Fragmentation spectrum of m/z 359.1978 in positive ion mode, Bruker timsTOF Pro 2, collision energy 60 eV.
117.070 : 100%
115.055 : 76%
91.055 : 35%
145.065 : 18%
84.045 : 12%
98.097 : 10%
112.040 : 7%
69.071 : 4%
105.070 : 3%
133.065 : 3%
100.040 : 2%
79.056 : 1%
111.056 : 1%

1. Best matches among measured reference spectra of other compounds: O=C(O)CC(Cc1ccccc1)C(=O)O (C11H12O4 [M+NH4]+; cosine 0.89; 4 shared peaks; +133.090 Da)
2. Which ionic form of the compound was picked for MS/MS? [M+H]+
3. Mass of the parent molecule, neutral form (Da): 358.1893
4. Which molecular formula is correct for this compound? C20H26N2O4
5. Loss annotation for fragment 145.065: C10H18N2O3
6. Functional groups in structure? carboxylic acid; amide; lactam; benzene ring
7. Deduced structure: O=C(O)C(CNC(=O)C1CC(=O)N(C2CCCC2)C1)Cc1ccccc1
